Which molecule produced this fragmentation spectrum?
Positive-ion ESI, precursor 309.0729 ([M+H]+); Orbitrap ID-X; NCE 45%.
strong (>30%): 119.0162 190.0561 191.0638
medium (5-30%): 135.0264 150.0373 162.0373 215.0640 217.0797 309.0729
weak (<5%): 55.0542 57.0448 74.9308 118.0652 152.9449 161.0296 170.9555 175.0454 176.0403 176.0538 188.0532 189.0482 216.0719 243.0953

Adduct [M+H]+ -> M = 309.0729 - 1.0073 = 308.0656 Da
5 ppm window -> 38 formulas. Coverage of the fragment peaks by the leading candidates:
C12H10F2N6S +0.2 ppm, 93%
C8H15F3N2O5S +0.8 ppm, 88%
C14H16N2O2S2 +1.0 ppm, 98%
C7H13F4N4O3P -1.7 ppm, 87%
C9H11F3N6OS -3.5 ppm, 98%
Fragment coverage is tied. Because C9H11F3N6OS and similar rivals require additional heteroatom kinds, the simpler C14H16N2O2S2 is chosen (+1.0 ppm; RDBE 8).
Going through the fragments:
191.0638 C10H11N2S+, loss of C4H6O2S
190.0561 C10H10N2S+, loss of C4H7O2S
162.0373 C9H8NS+, loss of C5H9NO2S
150.0373 C8H8NS+, loss of C6H9NO2S
119.0162 C4H7O2S+, loss of C10H10N2S
Likely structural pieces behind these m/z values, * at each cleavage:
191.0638 *N(C)c1nc(-c2ccccc2)cs1
190.0561 *N(C)c1nc(-c2ccccc2)cs1
162.0373 *c1nc(-c2ccccc2)cs1
119.0162 *C1CCS(=O)(=O)C1
Class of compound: Amines
Match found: C14H16N2O2S2 / CN(c1nc(-c2ccccc2)cs1)C1CCS(=O)(=O)C1
